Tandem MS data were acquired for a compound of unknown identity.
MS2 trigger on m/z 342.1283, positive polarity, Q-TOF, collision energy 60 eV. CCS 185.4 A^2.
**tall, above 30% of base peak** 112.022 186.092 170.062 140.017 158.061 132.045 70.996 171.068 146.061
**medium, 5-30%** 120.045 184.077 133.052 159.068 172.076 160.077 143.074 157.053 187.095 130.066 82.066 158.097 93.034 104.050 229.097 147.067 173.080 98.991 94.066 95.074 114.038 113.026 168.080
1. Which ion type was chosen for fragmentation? [M+H]+
2. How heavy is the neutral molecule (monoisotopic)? 341.1198
3. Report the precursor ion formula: C18H20N3O2S+
4. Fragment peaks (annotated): 186.092 C12H12NO+; 170.062 C11H8NO+; 158.061 C10H8NO+; 146.061 C9H8NO+; 140.017 C6H6NOS+; 132.045 C8H6NO+; 120.045 C7H6NO+; 112.022 C5H6NS+
5. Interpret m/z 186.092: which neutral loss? C6H8N2OS
6. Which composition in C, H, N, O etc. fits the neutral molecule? C18H19N3O2S
7. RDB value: 11
8. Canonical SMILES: Cc1nc(C)c(C(=O)N2CCC(c3nc4ccccc4o3)CC2)s1
